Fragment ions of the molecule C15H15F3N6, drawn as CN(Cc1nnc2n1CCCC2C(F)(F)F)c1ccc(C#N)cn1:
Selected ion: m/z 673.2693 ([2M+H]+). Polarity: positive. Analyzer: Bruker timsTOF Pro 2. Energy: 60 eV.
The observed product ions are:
146.0707:448;146.0758:400;193.0789:66;204.0751:1000
Ion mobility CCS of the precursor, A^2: 285.0
